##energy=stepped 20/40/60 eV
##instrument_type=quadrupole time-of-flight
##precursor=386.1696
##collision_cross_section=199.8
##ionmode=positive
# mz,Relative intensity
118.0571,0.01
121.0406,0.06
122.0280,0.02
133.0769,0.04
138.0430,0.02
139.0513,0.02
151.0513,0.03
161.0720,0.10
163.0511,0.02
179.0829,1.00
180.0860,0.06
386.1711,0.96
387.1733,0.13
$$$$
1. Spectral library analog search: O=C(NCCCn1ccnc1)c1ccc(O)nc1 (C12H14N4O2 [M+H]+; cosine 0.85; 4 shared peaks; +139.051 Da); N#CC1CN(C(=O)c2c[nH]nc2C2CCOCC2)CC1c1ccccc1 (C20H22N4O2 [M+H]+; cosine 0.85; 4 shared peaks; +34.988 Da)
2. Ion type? [M+H]+
3. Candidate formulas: C18H22F3N3O3 (+2.6 ppm), C19H29FNO2PS (-4.5 ppm), C15H31NO6S2 (+7.9 ppm); 86 CHNOPSFCl formulas within 10 ppm
4. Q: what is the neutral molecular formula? C18H22F3N3O3
5. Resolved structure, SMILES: O=C(COC(=O)c1ccc(NC2CC2)nc1)NC1CCCC(C(F)(F)F)C1
6. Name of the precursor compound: {[3-(trifluoromethyl)cyclohexyl]carbamoyl}methyl 6-(cyclopropylamino)pyridine-3-carboxylate
